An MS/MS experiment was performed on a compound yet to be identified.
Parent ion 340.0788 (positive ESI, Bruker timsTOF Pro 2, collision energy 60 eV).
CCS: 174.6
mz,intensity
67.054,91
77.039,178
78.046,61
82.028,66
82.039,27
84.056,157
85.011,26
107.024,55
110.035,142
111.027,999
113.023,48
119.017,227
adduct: [M+H]+
formula: C14H17N3O3S2
smiles: CC(C(=O)Nc1ccnn1C1CCS(=O)(=O)C1)c1cccs1
